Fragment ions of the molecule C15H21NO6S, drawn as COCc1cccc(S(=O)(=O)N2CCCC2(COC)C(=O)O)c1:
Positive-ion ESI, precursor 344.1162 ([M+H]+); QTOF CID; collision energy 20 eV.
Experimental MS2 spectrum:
major (30-100%): 112.075 [C6H10NO+], 298.112 [C14H20NO4S+]. moderate (5-30%): 113.083 [C6H11NO+], 114.093 [C6H12NO+], 128.070 [C6H10NO2+], 284.099.
CCS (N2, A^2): 169.7
